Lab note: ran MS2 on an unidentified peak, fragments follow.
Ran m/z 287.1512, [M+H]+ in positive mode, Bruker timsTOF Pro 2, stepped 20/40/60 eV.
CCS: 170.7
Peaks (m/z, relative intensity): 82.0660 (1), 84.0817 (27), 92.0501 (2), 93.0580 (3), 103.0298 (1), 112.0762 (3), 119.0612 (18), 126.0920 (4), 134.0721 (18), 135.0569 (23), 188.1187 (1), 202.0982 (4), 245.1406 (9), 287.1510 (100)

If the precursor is [M+H]+, then M = 287.1512 - 1.0073 = 286.1439 Da.
Searched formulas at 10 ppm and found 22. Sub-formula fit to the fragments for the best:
C8H18N10S +0.9 ppm, 95%
C13H23N2O3P -2.5 ppm, 99%
C15H18N4O2 +3.3 ppm, 100%
C8H15FN10O +8.7 ppm, 100%
Tied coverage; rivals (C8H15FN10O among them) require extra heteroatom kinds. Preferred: C15H18N4O2, +3.3 ppm, RDBE 9.
Major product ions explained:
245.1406 C13H17N4O+, loss of ketene (C2H2O)
202.0982 C11H12N3O+, loss of C4H7NO
135.0569 C7H7N2O+, loss of C8H12N2O
134.0721 C7H8N3+, loss of C8H11NO2
126.0920 C7H12NO+, loss of C8H7N3O
119.0612 C7H7N2+, loss of C8H12N2O2
84.0817 C5H10N+, loss of C10H9N3O2
Fragment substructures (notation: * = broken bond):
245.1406 *N1CCC(C)(c2nc(-c3ccc(C)nc3)no2)C1
126.0920 *C1(C)CCN(C(C)=O)C1
84.0817 *N1CCC(*)(C)C1
Everything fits CC(=O)N1CCC(C)(c2nc(-c3ccc(C)nc3)no2)C1, a C15H18N4O2 molecule.
Isomers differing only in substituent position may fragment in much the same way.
